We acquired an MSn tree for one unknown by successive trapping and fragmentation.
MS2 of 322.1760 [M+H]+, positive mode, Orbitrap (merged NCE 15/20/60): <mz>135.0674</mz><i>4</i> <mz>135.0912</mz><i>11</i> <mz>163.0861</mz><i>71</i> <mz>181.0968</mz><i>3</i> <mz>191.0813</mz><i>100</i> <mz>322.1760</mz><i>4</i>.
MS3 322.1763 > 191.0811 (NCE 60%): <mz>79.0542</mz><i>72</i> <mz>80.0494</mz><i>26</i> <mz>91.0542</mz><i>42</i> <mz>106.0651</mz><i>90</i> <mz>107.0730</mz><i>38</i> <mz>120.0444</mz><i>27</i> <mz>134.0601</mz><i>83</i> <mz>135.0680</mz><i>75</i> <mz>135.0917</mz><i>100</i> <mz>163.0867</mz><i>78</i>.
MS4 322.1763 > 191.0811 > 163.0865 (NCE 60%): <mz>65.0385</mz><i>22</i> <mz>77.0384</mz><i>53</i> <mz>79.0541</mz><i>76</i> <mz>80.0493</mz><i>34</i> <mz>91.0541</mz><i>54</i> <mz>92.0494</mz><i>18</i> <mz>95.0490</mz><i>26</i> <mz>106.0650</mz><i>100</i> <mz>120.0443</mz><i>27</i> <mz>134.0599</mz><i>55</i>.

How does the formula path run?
C16H24N3O4+ -(C6H13NO2)-> C10H11N2O2+ -(CO)-> C9H11N2O+
formula: C16H23N3O4
smiles: CC(C)CC(NC(=O)Cn1nc2c(cc1=O)CCCC2)C(=O)O
